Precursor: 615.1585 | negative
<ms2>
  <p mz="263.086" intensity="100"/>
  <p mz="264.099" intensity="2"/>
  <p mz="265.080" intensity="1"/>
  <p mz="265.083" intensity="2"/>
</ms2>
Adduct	[2M-H]-
Formula	C14H16N2O4S
Fragments	263.086 C13H15N2O2S-
Smiles	CCc1noc(CC)c1CNC(=O)c1ccc(C(=O)O)s1
Instrument	Bruker timsTOF Pro 2
Collision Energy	40 eV
Ccs	238.8
